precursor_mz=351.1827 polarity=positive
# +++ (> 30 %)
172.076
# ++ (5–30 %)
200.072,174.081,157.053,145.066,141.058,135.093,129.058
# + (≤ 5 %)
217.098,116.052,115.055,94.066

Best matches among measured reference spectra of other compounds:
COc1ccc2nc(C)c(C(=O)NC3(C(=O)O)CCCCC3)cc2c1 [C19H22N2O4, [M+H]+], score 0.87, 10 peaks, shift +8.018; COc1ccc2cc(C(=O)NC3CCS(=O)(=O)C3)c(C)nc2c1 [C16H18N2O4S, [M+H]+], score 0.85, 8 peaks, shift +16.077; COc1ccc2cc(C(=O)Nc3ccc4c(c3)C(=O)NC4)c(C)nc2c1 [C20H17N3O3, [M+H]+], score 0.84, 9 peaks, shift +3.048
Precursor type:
[M+H]+
Assigned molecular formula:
C20H22N4O2
Precursor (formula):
C20H23N4O2+
Write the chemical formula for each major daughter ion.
200.072 C12H10NO2+, 174.081 C10H10N2O+, 172.076 C11H10NO+, 135.093 C8H11N2+, 129.058 C9H7N+
Propose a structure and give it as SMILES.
COc1ccc2cc(C(=O)NC3CCCc4c3cnn4C)c(C)nc2c1
Instrument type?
Bruker timsTOF Pro 2
Collision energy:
60 eV
Collision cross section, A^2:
193.3
